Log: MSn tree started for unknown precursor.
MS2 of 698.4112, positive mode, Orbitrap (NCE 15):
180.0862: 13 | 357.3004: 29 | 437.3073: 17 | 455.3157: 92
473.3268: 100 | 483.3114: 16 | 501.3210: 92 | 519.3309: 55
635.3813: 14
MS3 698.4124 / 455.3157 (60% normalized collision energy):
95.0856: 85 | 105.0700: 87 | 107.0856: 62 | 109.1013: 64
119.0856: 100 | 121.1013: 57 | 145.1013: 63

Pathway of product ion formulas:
C36H60NO12+, minus C7H17NO8 gives C29H43O4+
1. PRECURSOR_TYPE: [M+NH4]+
2. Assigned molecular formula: C36H56O12
3. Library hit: Bartogenic acid 28-O-b-D-glucopyranosyl
4. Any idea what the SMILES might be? CC1(C)CCC2(C(=O)OC3OC(CO)C(O)C(O)C3O)CCC3(C)C(=CCC4C5(C)CC(O)C(O)C(C)(C(=O)O)C5CCC43C)C2C1O
5. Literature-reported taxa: Quercus robur, Barringtonia acutangula
